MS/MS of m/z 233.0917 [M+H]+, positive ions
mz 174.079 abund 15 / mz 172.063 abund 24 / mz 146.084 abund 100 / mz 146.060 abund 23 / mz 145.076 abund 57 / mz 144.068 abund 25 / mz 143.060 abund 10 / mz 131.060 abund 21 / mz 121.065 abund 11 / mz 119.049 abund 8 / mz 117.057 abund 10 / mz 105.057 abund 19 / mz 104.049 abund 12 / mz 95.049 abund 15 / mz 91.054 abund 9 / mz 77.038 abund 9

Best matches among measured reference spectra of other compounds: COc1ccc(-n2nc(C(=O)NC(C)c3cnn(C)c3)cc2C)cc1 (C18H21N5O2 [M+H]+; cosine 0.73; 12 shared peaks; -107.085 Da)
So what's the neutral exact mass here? 232.0848
What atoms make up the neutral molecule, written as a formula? C12H12N2O3
Write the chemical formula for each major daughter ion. 146.084 C9H10N2+; 145.076 C9H9N2+; 144.068 C9H8N2+
Annotated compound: 1-(4-methoxyphenyl)-5-methyl-1H-pyrazole-3-carboxylic acid
Predicted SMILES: COc1ccc(-n2nc(C(=O)O)cc2C)cc1
Instrument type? Orbitrap ID-X
Collision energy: NCE 60
